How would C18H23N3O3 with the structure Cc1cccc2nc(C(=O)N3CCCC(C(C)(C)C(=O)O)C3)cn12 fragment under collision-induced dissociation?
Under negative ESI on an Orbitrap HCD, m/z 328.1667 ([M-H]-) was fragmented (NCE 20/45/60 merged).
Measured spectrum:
over 30%: 328.167 [C18H22N3O3-], 131.061 [C8H7N2-]
up to 5%: 107.061
